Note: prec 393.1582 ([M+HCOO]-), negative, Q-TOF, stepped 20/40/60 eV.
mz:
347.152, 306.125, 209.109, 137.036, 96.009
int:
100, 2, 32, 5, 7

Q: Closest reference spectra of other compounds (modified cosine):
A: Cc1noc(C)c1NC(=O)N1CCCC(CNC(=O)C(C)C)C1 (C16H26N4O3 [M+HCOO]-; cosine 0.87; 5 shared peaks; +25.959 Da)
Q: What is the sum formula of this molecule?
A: C17H21FN4O3
Q: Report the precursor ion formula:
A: C18H22FN4O5-
Q: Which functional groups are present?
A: methoxy; aniline nitrogen; urea; benzene ring; piperazine; aryl fluoride
Q: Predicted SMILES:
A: C1CN(c2ccc(F)c(OC)c2)CCN1C(=O)NCc1cc(C)no1
